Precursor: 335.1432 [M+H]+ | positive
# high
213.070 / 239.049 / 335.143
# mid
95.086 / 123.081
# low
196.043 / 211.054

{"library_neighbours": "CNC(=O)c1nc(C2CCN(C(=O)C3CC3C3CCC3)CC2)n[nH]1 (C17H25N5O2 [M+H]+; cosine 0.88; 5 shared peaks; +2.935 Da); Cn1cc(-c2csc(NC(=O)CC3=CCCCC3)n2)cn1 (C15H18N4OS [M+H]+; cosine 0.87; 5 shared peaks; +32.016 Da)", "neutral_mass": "334.1351", "candidate_formulas": "C7H18ClF3N10 (+0.8 ppm), C17H22N2O3S (+2.4 ppm), C15H27O4PS (-2.5 ppm), C20H18F4 (+4.4 ppm); 63 CHNOPSFCl formulas within 10 ppm", "formula": "C17H22N2O3S", "groups": "carboxylic acid, amide, piperidine, thiazole", "smiles": "O=C(O)c1cnc(C2CCN(C(=O)CC3=CCCCC3)CC2)s1", "instrument": "Bruker timsTOF Pro 2", "collision_energy": "20 eV", "ccs": "185.2"}
